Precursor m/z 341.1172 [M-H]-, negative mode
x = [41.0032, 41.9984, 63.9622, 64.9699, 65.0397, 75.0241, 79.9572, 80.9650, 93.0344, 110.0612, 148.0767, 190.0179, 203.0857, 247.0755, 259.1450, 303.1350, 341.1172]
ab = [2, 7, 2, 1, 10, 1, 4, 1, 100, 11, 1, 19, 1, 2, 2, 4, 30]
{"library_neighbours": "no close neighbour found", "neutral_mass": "342.1249", "formula": "C15H22N2O5S", "precursor_ion": "C15H21N2O5S-", "fragments": "190.0179 C6H8NO4S-; 110.0612 C6H8NO-; 93.0344 C6H5O-; 79.9572 O3S-; 65.0397 C5H5-", "groups": "carboxylic acid; sulfonamide; benzene ring; piperidine", "smiles": "CN(CCOc1ccccc1)S(=O)(=O)N1CCC(C(=O)O)CC1", "instrument": "Orbitrap ID-X, MSn scans merged into one pseudo-MS2", "collision_energy": "merged NCE 20/30/40/60"}
